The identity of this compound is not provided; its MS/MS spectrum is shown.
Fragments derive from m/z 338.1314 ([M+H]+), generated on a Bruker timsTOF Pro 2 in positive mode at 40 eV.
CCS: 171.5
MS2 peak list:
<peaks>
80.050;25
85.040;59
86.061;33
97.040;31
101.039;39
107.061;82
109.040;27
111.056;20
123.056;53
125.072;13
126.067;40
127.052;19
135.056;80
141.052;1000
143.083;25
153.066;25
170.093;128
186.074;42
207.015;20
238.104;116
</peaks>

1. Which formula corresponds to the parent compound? C16H17F2N3O3
2. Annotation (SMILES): c1c(F)c(C)cc(F)c1CC(=O)NC1COCC1Oc1cn[nH]c1
